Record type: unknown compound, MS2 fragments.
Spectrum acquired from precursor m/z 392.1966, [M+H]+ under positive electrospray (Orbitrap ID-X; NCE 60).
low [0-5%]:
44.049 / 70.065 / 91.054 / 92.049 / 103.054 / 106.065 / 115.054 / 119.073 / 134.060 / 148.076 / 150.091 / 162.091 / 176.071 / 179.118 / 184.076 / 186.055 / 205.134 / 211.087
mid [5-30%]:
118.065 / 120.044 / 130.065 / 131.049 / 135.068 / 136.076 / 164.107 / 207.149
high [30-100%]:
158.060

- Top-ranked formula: C23H25N3O3
- Identify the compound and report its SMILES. CCOc1ccccc1N1CCN(C(=O)Cc2cc3ccccc3c(=O)[nH]2)CC1
